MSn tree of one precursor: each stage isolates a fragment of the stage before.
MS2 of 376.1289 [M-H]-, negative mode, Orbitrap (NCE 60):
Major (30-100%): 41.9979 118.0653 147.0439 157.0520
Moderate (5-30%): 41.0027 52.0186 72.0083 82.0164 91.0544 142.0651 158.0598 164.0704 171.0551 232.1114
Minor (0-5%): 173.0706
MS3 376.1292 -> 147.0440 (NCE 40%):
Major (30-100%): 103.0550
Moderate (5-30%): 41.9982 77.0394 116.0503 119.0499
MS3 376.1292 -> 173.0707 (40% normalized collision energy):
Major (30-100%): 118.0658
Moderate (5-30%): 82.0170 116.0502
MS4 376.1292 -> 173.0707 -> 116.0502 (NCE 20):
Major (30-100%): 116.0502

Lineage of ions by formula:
C21H18N3O4- -(C11H9NO3)-> C10H9N2O- -(C2H3NO)-> C8H6N-
formula	C21H19N3O4
smiles	O=C(Cn1nc(-c2ccccc2)ccc1=O)NC(Cc1ccccc1)C(=O)O
